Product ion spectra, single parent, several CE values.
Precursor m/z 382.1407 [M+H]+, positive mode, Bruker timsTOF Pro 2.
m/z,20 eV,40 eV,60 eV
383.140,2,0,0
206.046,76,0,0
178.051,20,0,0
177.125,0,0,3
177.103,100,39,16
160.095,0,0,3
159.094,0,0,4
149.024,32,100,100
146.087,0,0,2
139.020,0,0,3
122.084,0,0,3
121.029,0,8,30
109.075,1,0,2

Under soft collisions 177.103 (C10H13N2O+) leads; under hard collisions 149.024 (C8H5O3+) leads.
1. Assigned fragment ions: 206.046 C10H8NO4+, 178.051 C9H8NO3+, 177.103 C10H13N2O+, 149.024 C8H5O3+, 121.029 C7H5O2+
2. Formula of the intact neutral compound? C20H19N3O5
3. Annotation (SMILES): O=C(CNC(=O)c1ccc2c(c1)OCO2)Nc1cccc(N2CCCC2=O)c1
